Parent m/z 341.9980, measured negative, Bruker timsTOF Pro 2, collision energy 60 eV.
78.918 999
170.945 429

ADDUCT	[M-H]-
FORMULA	C13H14BrNO5
DIAGNOSTIC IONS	78.918 = bromide
RDBE	7
NAME	4-[2-(3-bromophenoxy)acetyl]morpholine-3-carboxylic acid
SMILES	O=C(O)C1COCCN1C(=O)COc1cccc(Br)c1
